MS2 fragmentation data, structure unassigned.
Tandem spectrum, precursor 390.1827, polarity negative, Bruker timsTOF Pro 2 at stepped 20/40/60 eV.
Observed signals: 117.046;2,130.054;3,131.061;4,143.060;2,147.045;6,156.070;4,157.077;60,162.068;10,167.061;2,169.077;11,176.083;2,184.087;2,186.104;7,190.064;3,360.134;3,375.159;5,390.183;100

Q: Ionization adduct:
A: [M-H]-
Q: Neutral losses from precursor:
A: CH3 (a methyl radical) to 375.159
Q: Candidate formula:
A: C23H25N3O3
Q: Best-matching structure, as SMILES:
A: CC=Cc1cc(C(=O)N2CCCC2c2nc3ccccc3[nH]2)cc(OC)c1OC
Q: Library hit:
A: 2-{1-[3,4-dimethoxy-5-(prop-1-en-1-yl)benzoyl]pyrrolidin-2-yl}-1H-1,3-benzodiazole
